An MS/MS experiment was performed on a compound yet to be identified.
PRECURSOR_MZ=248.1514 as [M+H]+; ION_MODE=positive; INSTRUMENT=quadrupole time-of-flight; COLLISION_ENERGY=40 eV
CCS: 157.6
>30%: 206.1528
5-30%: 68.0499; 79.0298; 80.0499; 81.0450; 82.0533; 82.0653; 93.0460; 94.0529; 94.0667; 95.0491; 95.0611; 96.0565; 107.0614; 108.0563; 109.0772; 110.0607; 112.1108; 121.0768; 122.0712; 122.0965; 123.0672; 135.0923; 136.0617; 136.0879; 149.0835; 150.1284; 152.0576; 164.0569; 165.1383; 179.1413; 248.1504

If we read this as [M+H]+, the neutral should be 248.1514 - 1.0073 = 247.1441 Da.
Considering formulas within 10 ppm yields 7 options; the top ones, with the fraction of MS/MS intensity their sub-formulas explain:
C9H18FN5O2 -1.3 ppm, 63%
C12H17N5O +3.3 ppm, 98%
C10H22N3O2P -3.4 ppm, 70%
On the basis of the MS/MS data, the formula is C12H17N5O (+3.3 ppm; 7 rings and double bonds).
Product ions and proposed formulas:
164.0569 C6H6N5O+, loss of C6H12
152.0576 C5H6N5O+, loss of C7H12
136.0617 C5H6N5+, loss of C7H12O
112.1108 C7H14N+, loss of C5H4N4O
82.0653 C5H8N+, loss of C7H10N4O
Portions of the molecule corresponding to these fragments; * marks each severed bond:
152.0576 *N(*)c1ccc2n[nH]c(=O)n2n1
112.1108 *N1CCCCCCC1
Assigned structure O=c1[nH]nc2ccc(N3CCCCCCC3)nn12; molecular formula C12H17N5O.
